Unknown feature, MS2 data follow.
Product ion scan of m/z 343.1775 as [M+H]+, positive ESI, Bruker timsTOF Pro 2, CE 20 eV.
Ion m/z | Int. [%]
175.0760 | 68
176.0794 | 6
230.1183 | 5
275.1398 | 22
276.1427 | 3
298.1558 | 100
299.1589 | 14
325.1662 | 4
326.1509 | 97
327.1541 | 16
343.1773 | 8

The [M+H]+ assignment implies a neutral mass of 343.1775 - 1.0073 = 342.1702 Da.
We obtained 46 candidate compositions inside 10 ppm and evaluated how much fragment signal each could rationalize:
C10H24ClFN8O2 +2.2 ppm, 87%
C9H24FN8O3P +2.7 ppm, 89%
C18H22N4O3 +3.0 ppm, 89%
C15H26ClF3N2O +4.8 ppm, 89%
Tied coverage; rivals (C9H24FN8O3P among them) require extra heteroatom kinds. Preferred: C18H22N4O3, +3.0 ppm, RDBE 10.
Proposed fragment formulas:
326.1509 C18H20N3O3+, loss of ammonia (H3N)
325.1662 C18H21N4O2+, loss of water (H2O)
298.1558 C17H20N3O2+, loss of formamide (or NH3 + CO) (CH3NO)
275.1398 C15H19N2O3+, loss of C3H4N2
230.1183 C14H16NO2+, loss of C4H7N3O
175.0760 C11H11O2+, loss of C7H12N4O
Substructure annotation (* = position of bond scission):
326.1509 *C(=O)C(C)(Cn1cccn1)NC(=O)c1cccc2c1OCC2(C)C
325.1662 *CC(C)(C)c1cccc(C(=O)NC(C)(Cn2cccn2)C(N)=O)c1*
298.1558 *C(C)(Cn1cccn1)NC(=O)c1cccc2c1OCC2(C)C
275.1398 *CC(C)(NC(=O)c1cccc2c1OCC2(C)C)C(N)=O
Name: 2-[(3,3-dimethyl-2,3-dihydro-1-benzofuran-7-yl)formamido]-2-methyl-3-(1H-pyrazol-1-yl)propanamide; Formula: C18H22N4O3; SMILES: CC(Cn1cccn1)(NC(=O)c1cccc2c1OCC2(C)C)C(N)=O
The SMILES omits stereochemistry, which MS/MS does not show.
